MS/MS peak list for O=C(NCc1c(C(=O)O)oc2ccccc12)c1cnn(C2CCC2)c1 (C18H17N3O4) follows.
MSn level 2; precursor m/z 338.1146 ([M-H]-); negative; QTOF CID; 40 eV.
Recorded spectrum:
high, >30%: [93.0460, 117.0345, 121.0769, 146.0614, 266.0941]
mid, 5-30%: [119.0496, 172.0407, 239.0825]
